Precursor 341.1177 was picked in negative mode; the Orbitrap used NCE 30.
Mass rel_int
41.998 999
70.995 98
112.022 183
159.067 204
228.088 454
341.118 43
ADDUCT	[M-H]-
FORMULA	C16H18N6OS
SMILES	Cc1nc(C)c(C(=O)NCCNc2cc(-n3cccc3)ncn2)s1
